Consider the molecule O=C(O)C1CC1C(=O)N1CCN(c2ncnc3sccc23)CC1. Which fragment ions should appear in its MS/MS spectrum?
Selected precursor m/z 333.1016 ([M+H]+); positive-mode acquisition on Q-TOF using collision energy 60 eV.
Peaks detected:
78.035 18 C5H4N+
85.029 10 C4H5O2+
95.013 9 C5H3O2+
110.006 14
113.024 10 C5H5O3+
122.061 96 C7H8NO+
124.022 8
125.018 12
134.006 17
135.002 41 C6H3N2S+
136.076 12 C8H10NO+
137.018 19 C6H5N2S+
150.025 11
151.033 100
152.031 29
164.029 18 C7H6N3S+
165.036 10
178.044 97 C8H8N3S+
204.060 14 C10H10N3S+
221.086 15 C10H13N4S+
